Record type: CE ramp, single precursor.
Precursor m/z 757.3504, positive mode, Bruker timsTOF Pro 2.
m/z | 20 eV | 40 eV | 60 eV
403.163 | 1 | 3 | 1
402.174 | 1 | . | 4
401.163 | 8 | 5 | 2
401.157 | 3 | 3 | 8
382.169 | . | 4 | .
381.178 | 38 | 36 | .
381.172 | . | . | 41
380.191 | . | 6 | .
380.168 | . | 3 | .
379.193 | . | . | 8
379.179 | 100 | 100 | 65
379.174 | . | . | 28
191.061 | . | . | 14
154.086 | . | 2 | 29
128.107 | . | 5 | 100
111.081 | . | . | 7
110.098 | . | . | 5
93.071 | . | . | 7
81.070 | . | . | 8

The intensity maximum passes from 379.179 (C20H28ClN2O3+) at low energy to 128.107 (C7H14NO+) at high energy.
Adduct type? [2M+H]+. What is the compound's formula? C20H27ClN2O3. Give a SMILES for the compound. O=C(NCC1(c2cccc(Cl)c2)CCOCC1)N1CC(C2CCOC2)C1.
